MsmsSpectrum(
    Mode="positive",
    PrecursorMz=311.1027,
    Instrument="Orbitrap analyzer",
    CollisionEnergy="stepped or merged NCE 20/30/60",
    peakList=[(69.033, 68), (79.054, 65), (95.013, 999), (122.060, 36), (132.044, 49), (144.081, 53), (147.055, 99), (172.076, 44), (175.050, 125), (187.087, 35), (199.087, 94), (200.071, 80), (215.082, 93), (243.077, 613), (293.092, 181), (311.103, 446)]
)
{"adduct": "[M+H]+", "neutral_mass": "310.0954", "formula": "C17H14N2O4", "fragments": "293.092 C17H13N2O3+; 243.077 C13H11N2O3+; 95.013 C5H3O2+", "smiles": "Cc1ccc(NC(=O)c2ccco2)cc1NC(=O)c1ccco1"}
